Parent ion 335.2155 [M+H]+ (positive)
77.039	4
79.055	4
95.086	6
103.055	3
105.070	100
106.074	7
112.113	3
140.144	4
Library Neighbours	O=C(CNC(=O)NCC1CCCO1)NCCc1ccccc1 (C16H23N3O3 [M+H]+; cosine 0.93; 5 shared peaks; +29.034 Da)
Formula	C19H30N2OS
Diagnostic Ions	77.039 = phenyl
Groups	amide; tertiary amine; thioether; benzene ring
Smiles	Cc1cccc(CSCC(=O)NC2CCC(CN(C)C)CC2)c1
Instrument	Bruker timsTOF Pro 2
Collision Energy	40 eV
Ccs	190.2
